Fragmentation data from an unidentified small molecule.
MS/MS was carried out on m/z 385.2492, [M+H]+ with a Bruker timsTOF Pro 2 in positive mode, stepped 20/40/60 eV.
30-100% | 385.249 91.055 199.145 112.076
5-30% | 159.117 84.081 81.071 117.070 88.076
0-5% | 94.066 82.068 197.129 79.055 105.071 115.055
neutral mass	384.2413
fragments	199.145 C10H19N2O2+; 159.117 C12H15+; 112.076 C6H10NO+; 91.055 C7H7+; 84.081 C5H10N+
formula	C23H32N2O3
smiles	C(=O)(C1CCC(c2ccccc2)CC1)N1CCC(C(=O)N2CCOCC2)CC1
